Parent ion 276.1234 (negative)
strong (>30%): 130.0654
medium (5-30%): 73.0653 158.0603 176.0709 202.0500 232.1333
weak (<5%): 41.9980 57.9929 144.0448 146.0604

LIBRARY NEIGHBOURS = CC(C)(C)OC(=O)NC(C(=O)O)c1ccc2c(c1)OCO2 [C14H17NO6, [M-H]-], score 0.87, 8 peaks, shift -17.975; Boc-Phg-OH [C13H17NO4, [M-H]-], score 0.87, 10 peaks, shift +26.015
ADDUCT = [M-H]-
CANDIDATE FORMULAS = C13H21F2NOS (-1.9 ppm), C10H19F4NO3 (+2.1 ppm), C15H19NO4 (-2.6 ppm); 8 CHNOPSFCl formulas within 5 ppm
FORMULA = C15H19NO4
FRAGMENTS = 232.1333 C14H18NO2-; 202.0500 C11H8NO3-; 176.0709 C10H10NO2-; 158.0603 C10H8NO-; 146.0604 C9H8NO-; 144.0448 C9H6NO-; 130.0654 C9H8N-; 73.0653 C4H9O-
NEUTRAL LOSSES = CO2 (carbon dioxide) to 232.1333, C5H8O2 (a Boc group, as isobutene + CO2) to 176.0709
GROUPS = carboxylic acid; carbamate; benzene ring
SMILES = CC(C)(C)OC(=O)NC1(C(=O)O)CCc2ccccc21
INSTRUMENT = Orbitrap ID-X
COLLISION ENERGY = 20% (normalized)
